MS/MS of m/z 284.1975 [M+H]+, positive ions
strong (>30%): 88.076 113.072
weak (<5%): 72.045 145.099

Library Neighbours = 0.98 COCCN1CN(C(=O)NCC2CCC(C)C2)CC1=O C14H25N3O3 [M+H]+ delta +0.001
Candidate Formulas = C11H26FN3O4 (-1.8 ppm), C14H25N3O3 (+2.2 ppm), C12H27F2N3S (+3.0 ppm), C14H28ClF2N (+8.4 ppm); 8 CHNOPSFCl formulas within 10 ppm
Formula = C14H25N3O3
Smiles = COCCN1CN(C(=O)NC2CCCC(C)C2)CC1=O
Instrument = Bruker timsTOF Pro 2
Collision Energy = 40 eV
Ccs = 175.0
